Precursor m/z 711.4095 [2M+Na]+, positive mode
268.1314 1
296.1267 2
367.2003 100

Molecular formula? C20H28N2O3
Determine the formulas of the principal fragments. 367.2003 C20H28N2NaO3+
Connectivity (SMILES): c1ccccc1CC(NC(=O)CC1(OC)CCC1)C(=O)N1CCCC1
Instrument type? Bruker timsTOF Pro 2
Collision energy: 20/40/60 eV combined
Collision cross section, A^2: 263.4
